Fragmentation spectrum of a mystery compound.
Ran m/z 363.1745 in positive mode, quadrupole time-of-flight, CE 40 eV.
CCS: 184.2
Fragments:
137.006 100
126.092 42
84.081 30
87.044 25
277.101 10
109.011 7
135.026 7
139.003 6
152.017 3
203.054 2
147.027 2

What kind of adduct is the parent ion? [M+H]+
Fragment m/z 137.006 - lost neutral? C12H22N2O2
Empirical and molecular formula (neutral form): C19H26N2O3S
Groups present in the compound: amide, thioether, benzene ring, piperidine
Canonical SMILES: CC(=O)N1CCC(NC(=O)c2ccccc2SCC2CCCO2)CC1
